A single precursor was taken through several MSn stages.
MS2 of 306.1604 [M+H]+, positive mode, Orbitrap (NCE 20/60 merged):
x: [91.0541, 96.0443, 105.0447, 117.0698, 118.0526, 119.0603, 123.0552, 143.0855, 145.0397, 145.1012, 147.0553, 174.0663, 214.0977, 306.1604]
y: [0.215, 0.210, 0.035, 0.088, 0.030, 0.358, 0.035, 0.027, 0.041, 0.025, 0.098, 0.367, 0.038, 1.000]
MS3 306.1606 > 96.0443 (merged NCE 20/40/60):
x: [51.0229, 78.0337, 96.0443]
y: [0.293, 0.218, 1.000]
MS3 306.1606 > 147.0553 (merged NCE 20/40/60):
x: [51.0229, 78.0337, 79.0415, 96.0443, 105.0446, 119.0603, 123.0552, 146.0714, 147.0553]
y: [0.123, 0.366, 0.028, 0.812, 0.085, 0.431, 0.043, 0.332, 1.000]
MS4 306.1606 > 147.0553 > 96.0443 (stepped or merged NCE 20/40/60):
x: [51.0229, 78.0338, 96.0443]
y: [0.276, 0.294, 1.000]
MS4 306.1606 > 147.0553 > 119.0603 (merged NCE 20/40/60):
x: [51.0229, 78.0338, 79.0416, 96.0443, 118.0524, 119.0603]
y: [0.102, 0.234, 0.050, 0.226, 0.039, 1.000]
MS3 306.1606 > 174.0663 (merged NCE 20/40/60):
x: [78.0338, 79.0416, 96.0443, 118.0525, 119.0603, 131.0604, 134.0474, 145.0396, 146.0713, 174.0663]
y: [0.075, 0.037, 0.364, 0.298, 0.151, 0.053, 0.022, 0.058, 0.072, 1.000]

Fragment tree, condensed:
C19H20N3O+ -(C14H14N2)-> C5H6NO+
C19H20N3O+ -(C11H13N)-> C8H7N2O+ -(C3HN)-> C5H6NO+
C19H20N3O+ -(C11H13N)-> C8H7N2O+ -(CO)-> C7H7N2+
C19H20N3O+ -(C10H12)-> C9H8N3O+
1. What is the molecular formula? C19H19N3O
2. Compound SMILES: c1(C(=O)N2CCC(Cc3ccccc3)C2)cnc2ccccn12
